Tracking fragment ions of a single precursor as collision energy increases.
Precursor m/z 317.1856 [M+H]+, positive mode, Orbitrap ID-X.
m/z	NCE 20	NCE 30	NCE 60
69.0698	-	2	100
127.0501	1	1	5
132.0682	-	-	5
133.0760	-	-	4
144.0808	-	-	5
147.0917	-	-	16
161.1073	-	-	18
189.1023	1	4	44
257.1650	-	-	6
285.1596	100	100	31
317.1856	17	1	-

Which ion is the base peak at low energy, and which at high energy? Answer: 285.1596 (C17H21N2O2+) and 69.0698 (C5H9+), respectively.
1. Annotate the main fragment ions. 285.1596 C17H21N2O2+, 189.1023 C11H13N2O+, 161.1073 C10H13N2+, 147.0917 C9H11N2+, 69.0698 C5H9+
2. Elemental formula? C18H24N2O3
3. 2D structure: COCCN1C(=O)CCc2cc(NC(=O)C3CCCC3)ccc21
4. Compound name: N-[1-(2-METHOXYETHYL)-2-OXO-1,2,3,4-TETRAHYDROQUINOLIN-6-YL]CYCLOPENTANECARBOXAMIDE
